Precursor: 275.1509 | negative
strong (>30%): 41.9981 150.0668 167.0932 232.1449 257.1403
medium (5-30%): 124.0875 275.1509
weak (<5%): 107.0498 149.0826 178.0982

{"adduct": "[M-H]-", "candidate_formulas": "C14H28OS2 (+0.1 ppm), C14H20N4O2 (-1.6 ppm), C13H24O6 (+3.2 ppm); 5 CHNOPSFCl formulas within 5 ppm", "formula": "C14H20N4O2", "diagnostic_ions": "41.9981 = cyanate", "groups": "amide, pyrazole, alkyne", "smiles": "CC#CCCCC(=O)Nc1c(C(N)=O)n[nH]c1C(C)C", "instrument": "Orbitrap ID-X", "collision_energy": "30% (normalized)"}
